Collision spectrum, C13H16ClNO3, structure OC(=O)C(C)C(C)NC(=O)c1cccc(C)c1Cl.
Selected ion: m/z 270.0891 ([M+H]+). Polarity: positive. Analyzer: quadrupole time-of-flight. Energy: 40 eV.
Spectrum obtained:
153.011 / 1000; 125.016 / 551; 99.000 / 29; 89.039 / 56
